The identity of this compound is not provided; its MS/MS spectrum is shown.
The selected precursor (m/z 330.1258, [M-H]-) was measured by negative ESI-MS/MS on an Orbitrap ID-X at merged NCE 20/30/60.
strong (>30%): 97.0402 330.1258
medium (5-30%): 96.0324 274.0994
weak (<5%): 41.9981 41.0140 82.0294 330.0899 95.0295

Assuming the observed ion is [M-H]-, M is 330.1258 + 1.0073 = 331.1331 Da.
Of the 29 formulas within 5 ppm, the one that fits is C17H18FN3O3 (-0.4 ppm, RDBE 10).
Can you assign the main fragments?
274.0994 C14H13FN3O2-, loss of C3H4O
97.0402 C4H5N2O-, loss of C13H12FNO2
96.0324 C4H4N2O-, loss of C13H13FNO2
41.9981 CNO-, loss of C16H17FN2O2; cyanate
Fragment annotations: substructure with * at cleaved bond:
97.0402 *Nc1cc(C)on1
96.0324 *Nc1cc(C)on1
Our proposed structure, Cc1cc(NC(=O)C2CCN(C(=O)c3ccccc3F)CC2)no1, matches the formula C17H18FN3O3.
